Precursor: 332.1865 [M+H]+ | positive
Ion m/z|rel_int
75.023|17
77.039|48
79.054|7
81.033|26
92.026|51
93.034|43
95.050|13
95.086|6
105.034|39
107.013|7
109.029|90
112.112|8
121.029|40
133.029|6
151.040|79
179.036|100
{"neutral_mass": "331.1784", "formula": "C19H25NO4", "fragments": "179.036 C9H7O4+, 151.040 C8H7O3+, 93.034 C6H5O+, 92.026 C6H4O+, 77.039 C6H5+", "diagnostic_ions": "105.034 = benzoyl, 77.039 = phenyl", "smiles": "C=CCC1N(C(=O)c2cccc(OCC(=O)O)c2)CCCC1(C)C", "instrument": "Bruker timsTOF Pro 2", "collision_energy": "60 eV", "ccs": "178.8"}
